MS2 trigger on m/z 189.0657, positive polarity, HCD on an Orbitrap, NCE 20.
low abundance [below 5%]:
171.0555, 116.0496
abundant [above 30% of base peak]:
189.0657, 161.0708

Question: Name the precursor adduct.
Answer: [M+H]+
Question: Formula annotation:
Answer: C10H8N2O2
Question: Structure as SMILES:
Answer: Nc1cc(C(=O)O)nc2ccccc12
Question: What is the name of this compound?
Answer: 4-Aminoquinoline-2-carboxylic acid
